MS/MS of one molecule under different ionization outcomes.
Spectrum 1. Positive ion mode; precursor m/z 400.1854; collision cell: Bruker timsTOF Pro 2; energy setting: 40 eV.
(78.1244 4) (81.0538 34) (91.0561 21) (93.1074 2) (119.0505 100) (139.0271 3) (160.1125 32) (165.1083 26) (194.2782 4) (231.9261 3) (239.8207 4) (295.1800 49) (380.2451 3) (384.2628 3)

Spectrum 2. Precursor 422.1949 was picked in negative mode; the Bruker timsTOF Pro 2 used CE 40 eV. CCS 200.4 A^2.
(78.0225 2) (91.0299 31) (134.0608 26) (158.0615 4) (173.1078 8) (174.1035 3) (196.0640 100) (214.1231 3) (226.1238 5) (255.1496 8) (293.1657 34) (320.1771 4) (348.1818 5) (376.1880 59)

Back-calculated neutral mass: 377.1962 from 400.1854 as [M+Na]+, 377.1967 from 422.1949 as [M+HCOO]-.
So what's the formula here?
C20H23N7O
For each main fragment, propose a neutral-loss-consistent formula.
from the [M+HCOO]- precursor, 376.1880 C20H22N7O-; 255.1496 C16H19N2O-; 226.1238 C15H16NO-; 196.0640 C10H6N5-; 134.0608 C8H8NO-
Structure, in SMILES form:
Cc1cccc(C(=O)NCC23CCCC2CN(c2ccc4nnnn4n2)C3)c1
